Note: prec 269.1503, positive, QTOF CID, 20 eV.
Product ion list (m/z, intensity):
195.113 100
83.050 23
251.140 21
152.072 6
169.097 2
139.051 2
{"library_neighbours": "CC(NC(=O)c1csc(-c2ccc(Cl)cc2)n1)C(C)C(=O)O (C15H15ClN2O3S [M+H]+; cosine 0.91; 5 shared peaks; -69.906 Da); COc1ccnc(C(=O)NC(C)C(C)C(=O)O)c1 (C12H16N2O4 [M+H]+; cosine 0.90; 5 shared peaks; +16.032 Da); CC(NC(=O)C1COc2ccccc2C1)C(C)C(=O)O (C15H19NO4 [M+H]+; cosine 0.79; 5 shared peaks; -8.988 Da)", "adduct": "[M+H]+", "candidate_formulas": "C13H20N2O4 (+2.7 ppm), C11H25FN2S2 (-4.8 ppm), C8H21ClN6O2 (+5.9 ppm); 18 CHNOPSFCl formulas within 10 ppm", "formula": "C13H20N2O4", "precursor_ion": "C13H21N2O4+", "fragments": "251.140 C13H19N2O3+, 195.113 C10H15N2O2+, 83.050 C5H7O+", "groups": "carboxylic acid, amide", "name": "3-[(5-tert-butyl-1,2-oxazol-3-yl)formamido]-2-methylbutanoic acid", "smiles": "CC(NC(=O)c1cc(C(C)(C)C)on1)C(C)C(=O)O"}
